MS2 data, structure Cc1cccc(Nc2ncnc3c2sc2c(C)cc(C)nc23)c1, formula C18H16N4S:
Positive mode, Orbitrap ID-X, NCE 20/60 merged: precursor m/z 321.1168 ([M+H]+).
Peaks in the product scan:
	321.117[1.00] C18H17N4S+
	305.086[0.05] C17H13N4S+
	304.090[0.02] C18H14N3S+
	214.043[0.09] C11H8N3S+
	213.035[0.04] C11H7N3S+
	189.048[0.13]
	188.040[0.04]
	177.048[0.02]
	162.037[0.04]
	154.041[0.02]
	133.076[0.04]
	108.080[0.04] C7H10N+
	107.073[0.05] C7H9N+
	106.065[0.03] C7H8N+
	93.057[0.02] C6H7N+
	91.054[0.05] C7H7+
